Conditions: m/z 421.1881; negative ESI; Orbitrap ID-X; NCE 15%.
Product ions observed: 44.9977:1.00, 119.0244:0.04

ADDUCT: [M+HCOO]-
CANDIDATE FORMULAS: C22H24N4O2 (-0.1 ppm), C21H28O6 (+3.5 ppm), C11H26F2N6O6 (+4.5 ppm); 35 CHNOPSFCl formulas within 5 ppm
FORMULA: C22H24N4O2
GROUPS: nitrile; urea; benzene ring; pyridine; pyrrolidine
SMILES: n1cc(C#N)ccc1OC1CCN(C(=O)NC(c2ccccc2)C2CCC2)C1
